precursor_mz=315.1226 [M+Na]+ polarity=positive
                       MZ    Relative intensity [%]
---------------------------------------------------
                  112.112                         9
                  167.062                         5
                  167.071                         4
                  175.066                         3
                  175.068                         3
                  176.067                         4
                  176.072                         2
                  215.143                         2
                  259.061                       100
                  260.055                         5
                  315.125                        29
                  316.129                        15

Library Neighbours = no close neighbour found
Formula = C14H17FN4O2
Precursor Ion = C14H17FN4NaO2+
Fragments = 259.061 C10H9FN4NaO2+
Rdbe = 8
Smiles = CC(C)(C)n1ncn(CC(=O)Nc2ccccc2F)c1=O
Instrument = Bruker timsTOF Pro 2
Collision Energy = 20 eV
Ccs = 176.8
